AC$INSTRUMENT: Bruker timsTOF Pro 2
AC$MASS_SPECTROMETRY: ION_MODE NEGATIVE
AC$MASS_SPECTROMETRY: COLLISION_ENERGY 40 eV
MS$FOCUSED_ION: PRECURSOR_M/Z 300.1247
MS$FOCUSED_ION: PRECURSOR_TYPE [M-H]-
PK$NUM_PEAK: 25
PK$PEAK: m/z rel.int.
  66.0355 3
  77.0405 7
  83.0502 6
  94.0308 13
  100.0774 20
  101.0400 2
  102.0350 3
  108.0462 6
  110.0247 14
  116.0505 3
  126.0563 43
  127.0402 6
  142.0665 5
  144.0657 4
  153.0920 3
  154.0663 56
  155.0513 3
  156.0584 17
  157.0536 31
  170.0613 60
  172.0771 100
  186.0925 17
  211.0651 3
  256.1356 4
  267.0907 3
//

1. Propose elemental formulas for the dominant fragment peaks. 186.0925 C12H12NO-, 172.0771 C11H10NO-, 170.0613 C11H8NO-, 156.0584 C11H8O-, 154.0663 C11H8N-, 126.0563 C6H8NO2-, 110.0247 C5H4NO2-, 100.0774 C5H10NO-
2. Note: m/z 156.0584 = C11H8O-
3. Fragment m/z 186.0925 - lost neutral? C5H6O3
4. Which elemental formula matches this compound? C17H19NO4
5. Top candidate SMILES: CC(C)(CC(=O)NC(c1ccccc1)c1ccco1)C(=O)O
6. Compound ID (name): 3-{[(furan-2-yl)(phenyl)methyl]carbamoyl}-2,2-dimethylpropanoic acid
